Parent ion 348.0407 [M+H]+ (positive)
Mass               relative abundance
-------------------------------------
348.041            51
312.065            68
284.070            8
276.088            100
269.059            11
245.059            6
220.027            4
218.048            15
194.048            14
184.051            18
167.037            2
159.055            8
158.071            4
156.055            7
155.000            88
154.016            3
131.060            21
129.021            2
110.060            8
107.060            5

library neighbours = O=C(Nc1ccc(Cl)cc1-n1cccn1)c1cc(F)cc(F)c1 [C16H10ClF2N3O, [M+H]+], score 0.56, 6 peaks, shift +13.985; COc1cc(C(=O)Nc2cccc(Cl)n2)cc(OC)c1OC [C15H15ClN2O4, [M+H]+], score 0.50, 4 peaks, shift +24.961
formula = C15H11Cl2N5O
fragments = 312.065 C15H11ClN5O+, 284.070 C14H11ClN5+, 276.088 C15H10N5O+, 220.027 C10H7ClN3O+, 184.051 C10H6N3O+, 107.060 C6H7N2+
rdbe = 12
name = 4-chloro-2-(6-chloro-2-pyridinyl)-5-[(2-pyridinylmethyl)amino]-3(2H)-pyridazinone
smiles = O=c1c(Cl)c(NCc2ccccn2)cnn1-c1cccc(Cl)n1
instrument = Orbitrap ID-X
collision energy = NCE 30%
